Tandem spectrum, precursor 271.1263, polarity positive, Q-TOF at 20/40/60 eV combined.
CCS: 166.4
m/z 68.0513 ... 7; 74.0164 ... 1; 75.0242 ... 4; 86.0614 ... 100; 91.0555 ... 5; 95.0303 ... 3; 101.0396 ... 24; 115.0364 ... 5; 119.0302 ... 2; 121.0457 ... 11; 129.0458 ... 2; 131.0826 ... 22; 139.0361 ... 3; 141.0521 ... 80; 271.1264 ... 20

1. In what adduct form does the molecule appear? [M+H]+
2. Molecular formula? C13H16F2N2O2
3. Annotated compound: N-[1-(3,4-difluorophenyl)ethyl]-4-hydroxypyrrolidine-2-carboxamide
4. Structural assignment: CC(NC(=O)C1CC(O)CN1)c1ccc(F)c(F)c1
